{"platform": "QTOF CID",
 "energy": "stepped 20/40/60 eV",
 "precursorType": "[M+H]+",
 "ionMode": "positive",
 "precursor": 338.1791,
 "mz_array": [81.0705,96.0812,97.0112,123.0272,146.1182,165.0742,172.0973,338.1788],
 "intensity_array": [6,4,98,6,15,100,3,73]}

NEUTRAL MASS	337.1712
PRECURSOR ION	C18H28NO3S+
FRAGMENTS	165.0742 C10H13S+; 146.1182 C7H16NO2+; 123.0272 C7H7S+; 97.0112 C5H5S+; 96.0812 C6H10N+; 81.0705 C6H9+
FORMULA	C18H27NO3S
RDBE	6
GROUPS	amide; alcohol; methoxy; pyrrolidine; thiophene
SMILES	COCC1(CO)CCN(C(=O)C2(c3cccs3)CCCCC2)C1
